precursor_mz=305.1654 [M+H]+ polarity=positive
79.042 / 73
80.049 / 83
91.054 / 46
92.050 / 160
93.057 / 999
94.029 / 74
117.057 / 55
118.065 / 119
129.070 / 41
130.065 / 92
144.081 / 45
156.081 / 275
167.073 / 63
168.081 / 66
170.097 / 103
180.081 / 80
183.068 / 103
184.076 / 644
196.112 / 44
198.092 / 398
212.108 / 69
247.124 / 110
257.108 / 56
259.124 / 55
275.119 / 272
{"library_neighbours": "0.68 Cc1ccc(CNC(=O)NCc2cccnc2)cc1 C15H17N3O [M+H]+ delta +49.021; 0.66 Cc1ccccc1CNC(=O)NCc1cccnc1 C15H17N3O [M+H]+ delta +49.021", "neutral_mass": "304.1576", "formula": "C20H20N2O", "fragments": "275.119 C18H15N2O+, 247.124 C17H15N2+, 198.092 C13H12NO+, 184.076 C12H10NO+, 183.068 C12H9NO+, 170.097 C12H12N+, 156.081 C11H10N+, 118.065 C8H8N+", "smiles": "CCC1CC(=Cc2cccnc2)C(=O)C(=Cc2cccnc2)C1", "instrument": "Orbitrap ID-X", "collision_energy": "NCE 60%"}
